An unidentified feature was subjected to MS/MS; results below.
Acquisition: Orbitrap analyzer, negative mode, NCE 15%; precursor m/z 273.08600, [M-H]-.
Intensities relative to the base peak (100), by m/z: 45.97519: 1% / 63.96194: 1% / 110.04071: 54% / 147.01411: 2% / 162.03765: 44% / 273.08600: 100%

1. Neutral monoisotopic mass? 274.0940
2. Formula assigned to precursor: C15H14FN2S-
3. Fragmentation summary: 162.03765 C9H8NS-, 110.04071 C6H5FN-
4. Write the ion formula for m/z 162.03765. C9H8NS-
5. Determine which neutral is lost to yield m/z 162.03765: C6H6FN
6. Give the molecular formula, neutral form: C15H15FN2S
7. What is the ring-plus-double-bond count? 9
8. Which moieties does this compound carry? aniline nitrogen, benzene ring, aryl fluoride
9. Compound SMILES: CC(NC(=S)Nc1ccc(F)cc1)c1ccccc1
